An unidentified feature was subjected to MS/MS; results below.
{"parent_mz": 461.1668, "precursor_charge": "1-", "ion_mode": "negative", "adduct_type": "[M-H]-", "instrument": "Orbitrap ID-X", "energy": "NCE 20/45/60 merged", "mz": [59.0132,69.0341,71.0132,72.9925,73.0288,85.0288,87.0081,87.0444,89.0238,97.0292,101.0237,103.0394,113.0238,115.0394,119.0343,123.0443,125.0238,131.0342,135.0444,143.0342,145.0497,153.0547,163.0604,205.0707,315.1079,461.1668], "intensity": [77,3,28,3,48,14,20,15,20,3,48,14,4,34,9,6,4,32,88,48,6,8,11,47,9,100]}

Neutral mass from [M-H]-: 461.1668 + 1.0073 = 462.1741 Da.
Entry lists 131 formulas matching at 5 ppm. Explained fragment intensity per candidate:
C17H30F3N2O7P -0.4 ppm, 100%
C13H29F2N8O4PS +0.6 ppm, 100%
C20H30O12 +0.8 ppm, 98%
C21H34O7S2 -1.1 ppm, 100%
C14H23FN10O7 +1.2 ppm, 100%
Tied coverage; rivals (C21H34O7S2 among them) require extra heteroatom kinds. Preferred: C20H30O12, +0.8 ppm, RDBE 6.
Which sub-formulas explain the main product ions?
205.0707 C8H13O6-, loss of C12H16O6
143.0342 C6H7O4-, loss of C14H22O8
135.0444 C8H7O2-, loss of C12H22O10
131.0342 C5H7O4-, loss of C15H22O8
115.0394 C5H7O3-, loss of C15H22O9
101.0237 C4H5O3-, loss of C16H24O9
73.0288 C3H5O2-, loss of C17H24O10
71.0132 C3H3O2-, loss of C17H26O10
59.0132 C2H3O2-, loss of C18H26O10; acetate or sugar cross-ring ion
Putative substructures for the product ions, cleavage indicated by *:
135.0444 *CCc1ccc(O)c(O)c1
115.0394 *C(C)C(O)C(O)C(*)O
101.0237 *OC(C)C(O)C(*)O
73.0288 *OC(C)C(*)O
Assigned: Forsythoside E / C20H30O12 / CC1OC(OCC2OC(OCCc3ccc(O)c(O)c3)C(O)C(O)C2O)C(O)C(O)C1O
Pathway/superclass/class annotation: Shikimates and Phenylpropanoids; Phenylethanoids (C6-C2)
Which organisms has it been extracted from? Forsythia viridissima, Forsythia suspensa
